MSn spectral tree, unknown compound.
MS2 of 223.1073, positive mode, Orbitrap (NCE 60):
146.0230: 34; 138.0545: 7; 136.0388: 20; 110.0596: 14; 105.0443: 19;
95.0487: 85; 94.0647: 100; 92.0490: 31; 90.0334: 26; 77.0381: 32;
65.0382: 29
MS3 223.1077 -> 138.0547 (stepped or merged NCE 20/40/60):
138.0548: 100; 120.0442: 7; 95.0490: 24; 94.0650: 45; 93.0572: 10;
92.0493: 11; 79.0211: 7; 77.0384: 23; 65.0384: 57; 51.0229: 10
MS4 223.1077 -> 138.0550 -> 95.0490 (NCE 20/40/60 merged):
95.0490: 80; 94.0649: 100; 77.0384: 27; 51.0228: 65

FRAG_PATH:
C11H15N2O3+ -(C4H7NO)-> C7H8NO2+ -(CHNO)-> C6H7O+
- Adduct: [M+H]+
- What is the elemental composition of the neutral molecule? C11H14N2O3
- Please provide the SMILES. CC(C)NC(=O)Nc1cccc(C(=O)O)c1
